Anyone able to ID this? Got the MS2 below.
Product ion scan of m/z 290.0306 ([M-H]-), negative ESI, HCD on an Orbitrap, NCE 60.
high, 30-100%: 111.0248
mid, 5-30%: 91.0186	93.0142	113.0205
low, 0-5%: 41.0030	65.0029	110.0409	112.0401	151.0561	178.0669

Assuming [M-H]-, what neutral mass results? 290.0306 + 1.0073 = 291.0379 Da.
Neutral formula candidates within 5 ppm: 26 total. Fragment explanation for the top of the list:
C9H5F4N5O2 -0.2 ppm, 98%
C11H11F2NO4S +0.7 ppm, 100%
C10H9F3N3O2P -2.0 ppm, 99%
Fragment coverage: C11H11F2NO4S equals C10H9F3N3O2P. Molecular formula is C11H11F2NO4S (+0.7 ppm, RDBE 6).
Product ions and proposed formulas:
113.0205 C6H3F2-, loss of C5H7NO4S
93.0142 C6H2F-, loss of C5H8FNO4S
Rough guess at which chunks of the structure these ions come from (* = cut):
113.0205 *c1c(F)cccc1F
Record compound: (2R)-1-(2,6-difluorobenzenesulfonyl)pyrrolidine-2-carboxylic acid [C11H11F2NO4S] c1(S(=O)(=O)N2CCCC2C(=O)O)c(F)cccc1F
